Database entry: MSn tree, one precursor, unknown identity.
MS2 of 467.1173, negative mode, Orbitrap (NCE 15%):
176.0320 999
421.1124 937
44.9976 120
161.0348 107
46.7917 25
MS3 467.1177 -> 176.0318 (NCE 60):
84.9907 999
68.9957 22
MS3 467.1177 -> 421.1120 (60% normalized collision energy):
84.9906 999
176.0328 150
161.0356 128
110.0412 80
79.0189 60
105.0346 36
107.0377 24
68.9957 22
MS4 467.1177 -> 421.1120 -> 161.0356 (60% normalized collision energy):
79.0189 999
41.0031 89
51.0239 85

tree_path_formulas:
C20H18F3N4O6- -(CH2O2)-> C19H16F3N4O4- -(C11H11F3N2O2)-> C8H5N2O2-
{"adduct": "[M+HCOO]-", "formula": "C19H17F3N4O4", "smiles": "O=C(NCCCn1nc(-c2ccco2)ccc1=O)Nc1ccc(OC(F)(F)F)cc1"}
